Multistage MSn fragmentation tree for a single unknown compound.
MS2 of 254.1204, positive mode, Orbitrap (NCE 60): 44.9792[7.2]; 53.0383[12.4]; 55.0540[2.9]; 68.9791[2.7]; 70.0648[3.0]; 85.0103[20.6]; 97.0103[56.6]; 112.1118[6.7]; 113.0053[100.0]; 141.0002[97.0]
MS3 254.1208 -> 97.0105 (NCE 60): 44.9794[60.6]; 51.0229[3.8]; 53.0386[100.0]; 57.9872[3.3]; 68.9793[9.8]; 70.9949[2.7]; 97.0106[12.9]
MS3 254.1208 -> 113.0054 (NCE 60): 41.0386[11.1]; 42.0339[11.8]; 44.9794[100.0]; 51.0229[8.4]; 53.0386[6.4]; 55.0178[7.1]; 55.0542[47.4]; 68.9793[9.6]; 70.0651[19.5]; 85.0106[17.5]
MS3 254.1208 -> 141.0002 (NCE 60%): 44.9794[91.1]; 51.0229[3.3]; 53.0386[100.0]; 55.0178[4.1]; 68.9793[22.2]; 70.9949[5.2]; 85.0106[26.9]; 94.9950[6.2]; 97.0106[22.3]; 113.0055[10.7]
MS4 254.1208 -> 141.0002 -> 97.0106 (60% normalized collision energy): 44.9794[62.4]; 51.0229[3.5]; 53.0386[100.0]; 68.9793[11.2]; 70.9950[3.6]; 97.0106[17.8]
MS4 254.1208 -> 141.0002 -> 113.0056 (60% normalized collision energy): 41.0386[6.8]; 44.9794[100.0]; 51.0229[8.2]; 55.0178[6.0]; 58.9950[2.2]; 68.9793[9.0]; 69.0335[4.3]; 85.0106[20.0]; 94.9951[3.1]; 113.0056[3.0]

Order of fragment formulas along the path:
C13H20NO2S+ -(C8H15NO2)-> C5H5S+
C13H20NO2S+ -(C8H15NO)-> C5H5OS+
C13H20NO2S+ -(C7H15N)-> C6H5O2S+ -(CO2)-> C5H5S+
C13H20NO2S+ -(C7H15N)-> C6H5O2S+ -(CO)-> C5H5OS+
Q: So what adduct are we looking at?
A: [M+H]+
Q: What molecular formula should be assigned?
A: C13H19NO2S
Q: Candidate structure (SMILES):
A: CC1CCCC(C)N1Cc1ccc(C(=O)O)s1
